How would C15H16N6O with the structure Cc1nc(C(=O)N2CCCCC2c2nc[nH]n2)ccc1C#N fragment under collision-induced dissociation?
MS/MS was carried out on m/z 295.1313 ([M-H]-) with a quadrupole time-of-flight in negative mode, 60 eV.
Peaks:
m/z, rel. int. (%)
81.0322, 49
82.0399, 13
92.0499, 16
94.0403, 10
105.0323, 10
107.0483, 100
108.0562, 25
117.0459, 33
118.0408, 55
120.0570, 13
132.0564, 20
134.0719, 50
CCS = 173.8
